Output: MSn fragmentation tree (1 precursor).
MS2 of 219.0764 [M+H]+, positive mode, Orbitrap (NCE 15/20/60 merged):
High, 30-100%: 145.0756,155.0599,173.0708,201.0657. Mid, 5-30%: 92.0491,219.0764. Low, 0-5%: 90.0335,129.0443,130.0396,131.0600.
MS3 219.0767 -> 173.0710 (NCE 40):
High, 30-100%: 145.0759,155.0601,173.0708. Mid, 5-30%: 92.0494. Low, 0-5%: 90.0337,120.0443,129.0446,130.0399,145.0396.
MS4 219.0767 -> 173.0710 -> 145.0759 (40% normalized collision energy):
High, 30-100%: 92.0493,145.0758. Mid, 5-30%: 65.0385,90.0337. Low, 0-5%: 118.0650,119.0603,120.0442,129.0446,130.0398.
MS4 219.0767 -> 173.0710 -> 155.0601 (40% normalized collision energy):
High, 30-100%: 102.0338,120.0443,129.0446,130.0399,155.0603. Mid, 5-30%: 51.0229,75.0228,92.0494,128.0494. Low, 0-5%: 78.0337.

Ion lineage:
C11H11N2O3+ -(CH2O2)-> C10H9N2O+ -(CO)-> C9H9N2+
C11H11N2O3+ -(CH2O2)-> C10H9N2O+ -(H2O)-> C10H7N2+
- what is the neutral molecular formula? C11H10N2O3
- Best-matching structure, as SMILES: O=C(O)CCc1nc2ccccc2[nH]c1=O
